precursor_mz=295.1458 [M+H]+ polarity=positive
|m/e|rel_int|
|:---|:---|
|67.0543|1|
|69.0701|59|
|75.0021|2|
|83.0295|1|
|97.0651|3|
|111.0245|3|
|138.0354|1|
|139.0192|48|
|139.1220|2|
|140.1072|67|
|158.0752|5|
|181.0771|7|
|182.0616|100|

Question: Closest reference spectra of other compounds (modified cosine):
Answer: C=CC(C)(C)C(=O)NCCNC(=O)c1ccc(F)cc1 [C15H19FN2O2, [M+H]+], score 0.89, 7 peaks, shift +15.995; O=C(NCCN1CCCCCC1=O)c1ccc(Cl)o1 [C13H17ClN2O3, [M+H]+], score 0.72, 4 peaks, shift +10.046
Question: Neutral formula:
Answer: C15H19FN2O3
Question: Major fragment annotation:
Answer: 182.0616 C9H9FNO2+; 181.0771 C9H10FN2O+; 140.1072 C8H14NO+; 139.0192 C7H4FO2+; 69.0701 C5H9+
Question: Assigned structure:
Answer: O=C(NCCNC(=O)C1CCCC1)c1cc(F)ccc1O
Question: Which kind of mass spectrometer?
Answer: Bruker timsTOF Pro 2
Question: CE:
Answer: 40 eV
Question: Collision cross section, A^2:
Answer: 171.7
